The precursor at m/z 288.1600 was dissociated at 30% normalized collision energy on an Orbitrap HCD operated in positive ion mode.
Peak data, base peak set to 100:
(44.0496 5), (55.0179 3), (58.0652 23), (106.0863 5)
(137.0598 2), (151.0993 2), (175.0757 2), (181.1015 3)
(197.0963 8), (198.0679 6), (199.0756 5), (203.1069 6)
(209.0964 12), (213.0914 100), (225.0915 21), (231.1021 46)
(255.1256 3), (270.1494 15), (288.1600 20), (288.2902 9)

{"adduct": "[M+H]+", "neutral_mass": "287.1521", "precursor_ion": "C17H22NO3+", "fragments": "270.1494 C17H20NO2+; 231.1021 C14H15O3+; 225.0915 C15H13O2+; 213.0914 C14H13O2+; 209.0964 C15H13O+; 203.1069 C13H15O2+; 197.0963 C14H13O+; 58.0652 C3H8N+", "neutral_losses": "H2O (water) to 270.1494", "formula": "C17H21NO3", "rdbe": "8", "class": "Alkaloids and derivatives > Amaryllidaceae alkaloids > Galanthamine-type amaryllidaceae alkaloids", "np_class": "Alkaloids; Tyrosine alkaloids; Amarylidaceae alkaloids", "groups": "alcohol; methoxy; tertiary amine; benzene ring", "smiles": "COc1ccc2c3c1OC1CC(O)C=CC31CCN(C)C2", "name": "galanthamine", "main_family": "Amaryllidaceae"}
